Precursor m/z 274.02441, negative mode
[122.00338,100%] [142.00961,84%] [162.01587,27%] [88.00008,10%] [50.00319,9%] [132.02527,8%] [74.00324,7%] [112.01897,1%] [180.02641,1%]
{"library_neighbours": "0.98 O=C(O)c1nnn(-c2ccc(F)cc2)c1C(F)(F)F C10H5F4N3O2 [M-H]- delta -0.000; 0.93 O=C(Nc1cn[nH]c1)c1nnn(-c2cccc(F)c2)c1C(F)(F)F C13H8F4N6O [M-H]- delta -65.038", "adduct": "[M-H]-", "candidate_formulas": "C10H5F4N3O2 (-0.4 ppm), C15H8ClF2N (+1.3 ppm), C10H6ClN7O (-2.0 ppm); 23 CHNOPSFCl formulas within 5 ppm", "formula": "C10H5F4N3O2", "precursor_ion": "C10H4F4N3O2-", "smiles": "c1(C(F)(F)F)c(C(=O)O)nnn1-c1cccc(F)c1", "name": "1-(3-fluorophenyl)-5-(trifluoromethyl)-1H-1,2,3-triazole-4-carboxylic acid", "instrument": "Orbitrap ID-X", "collision_energy": "60% (normalized)"}
